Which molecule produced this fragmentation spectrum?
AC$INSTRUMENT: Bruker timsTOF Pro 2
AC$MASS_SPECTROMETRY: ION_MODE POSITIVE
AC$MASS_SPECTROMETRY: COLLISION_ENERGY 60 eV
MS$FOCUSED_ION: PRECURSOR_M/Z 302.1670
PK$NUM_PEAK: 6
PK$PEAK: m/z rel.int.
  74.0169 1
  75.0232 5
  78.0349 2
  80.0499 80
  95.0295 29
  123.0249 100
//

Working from [M+H]+: M = 302.1670 - 1.0073 = 301.1597 Da.
Taking C17H20FN3O from the 20 candidates at 10 ppm (+2.3 ppm error, RDBE 9).
Major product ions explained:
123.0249 C7H4FO+, loss of C10H17N3
95.0295 C6H4F+, loss of C11H17N3O
80.0499 C5H6N+, loss of C12H15FN2O
75.0232 C6H3+, loss of C11H18FN3O
Fragment-to-structure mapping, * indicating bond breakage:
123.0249 *C(=O)c1ccccc1F
95.0295 *c1ccccc1F
80.0499 *Cc1cc[nH]c1
75.0232 *c1ccccc1*
Identified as O=C(c1ccccc1F)N1CCCN(Cc2cc[nH]c2)CC1 (molecular formula C17H20FN3O).
